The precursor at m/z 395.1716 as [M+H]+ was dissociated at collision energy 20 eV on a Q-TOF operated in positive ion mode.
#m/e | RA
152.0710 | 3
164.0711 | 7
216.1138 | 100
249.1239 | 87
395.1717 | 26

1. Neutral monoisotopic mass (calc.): 394.1641
2. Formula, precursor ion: C21H23N4O4+
3. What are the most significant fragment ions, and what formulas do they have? 249.1239 C13H17N2O3+; 216.1138 C12H14N3O+; 164.0711 C9H10NO2+; 152.0710 C8H10NO2+
4. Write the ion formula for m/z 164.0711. C9H10NO2+
5. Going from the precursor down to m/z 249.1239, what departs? C8H6N2O
6. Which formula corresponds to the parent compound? C21H22N4O4
7. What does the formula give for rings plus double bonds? 13
8. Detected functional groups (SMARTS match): amide, tertiary amine, nitrile, benzene ring
9. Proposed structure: CCN(CC(=O)Nc1cccc(C#N)c1)CC(=O)Nc1ccc2c(c1)OCCO2
